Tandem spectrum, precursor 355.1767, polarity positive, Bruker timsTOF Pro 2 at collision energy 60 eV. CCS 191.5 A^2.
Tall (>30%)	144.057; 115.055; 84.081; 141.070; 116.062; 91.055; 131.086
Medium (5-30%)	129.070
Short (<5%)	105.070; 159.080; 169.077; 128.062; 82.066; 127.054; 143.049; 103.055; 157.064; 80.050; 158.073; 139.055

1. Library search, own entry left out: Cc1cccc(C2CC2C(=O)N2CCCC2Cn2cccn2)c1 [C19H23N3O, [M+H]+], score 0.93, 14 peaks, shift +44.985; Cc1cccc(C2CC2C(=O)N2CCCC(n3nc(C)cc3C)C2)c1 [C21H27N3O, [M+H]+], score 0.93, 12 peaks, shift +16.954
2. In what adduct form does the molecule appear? [M+H]+
3. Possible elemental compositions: C19H22N4O3 (+0.7 ppm), C14H25F3N4OS (-2.0 ppm), C18H27ClN2O3 (-4.5 ppm), C15H26N6S2 (+9.6 ppm); 53 CHNOPSFCl formulas within 10 ppm
4. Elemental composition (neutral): C19H22N4O3
5. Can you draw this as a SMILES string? Cc1cccc(C2CC2C(=O)N2CCCC(n3cc(C(=O)O)nn3)C2)c1
